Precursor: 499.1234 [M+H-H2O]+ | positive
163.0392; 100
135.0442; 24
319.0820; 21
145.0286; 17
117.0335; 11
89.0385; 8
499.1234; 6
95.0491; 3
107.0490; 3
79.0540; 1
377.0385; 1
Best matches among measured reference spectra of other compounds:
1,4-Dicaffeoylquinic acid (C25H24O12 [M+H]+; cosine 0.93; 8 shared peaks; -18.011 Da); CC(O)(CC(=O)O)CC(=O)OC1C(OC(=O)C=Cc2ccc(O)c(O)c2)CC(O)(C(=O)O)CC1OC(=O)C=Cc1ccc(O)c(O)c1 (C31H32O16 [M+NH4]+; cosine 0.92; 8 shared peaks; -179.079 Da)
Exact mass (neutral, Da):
516.1268
Assigned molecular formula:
C25H24O12
Fragment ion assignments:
319.0820 C16H15O7+; 163.0392 C9H7O3+; 135.0442 C8H7O2+
To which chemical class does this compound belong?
Alcohols and polyols
Molecule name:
Dicaffeoylquinic acid
Which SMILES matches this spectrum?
O=C(C=Cc1ccc(O)c(O)c1)OC1CC(O)(C(=O)O)CC(OC(=O)C=Cc2ccc(O)c(O)c2)C1O
Instrument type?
Orbitrap ID-X
Collision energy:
stepped or merged NCE 20/30/60
